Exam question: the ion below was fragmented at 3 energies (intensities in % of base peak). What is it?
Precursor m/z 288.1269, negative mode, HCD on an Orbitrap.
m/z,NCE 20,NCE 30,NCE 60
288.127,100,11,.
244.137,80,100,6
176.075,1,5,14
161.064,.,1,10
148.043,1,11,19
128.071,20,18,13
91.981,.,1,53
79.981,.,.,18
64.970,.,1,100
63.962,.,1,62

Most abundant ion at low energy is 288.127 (C13H22NO4S-); at high energy it is 64.970 (HO2S-).
- Which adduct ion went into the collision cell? [M-H]-
- Which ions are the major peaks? 244.137 C12H22NO2S-; 176.075 C7H14NO2S-; 161.064 C7H13O2S-; 148.043 C5H10NO2S-; 128.071 C6H10NO2-; 91.981 CH2NO2S-; 79.981 H2NO2S-; 64.970 HO2S-
- Chemical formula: C13H23NO4S
- Structure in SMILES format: C1CCCCC1CS(=O)(=O)N1CC(C)C(C(=O)O)C1
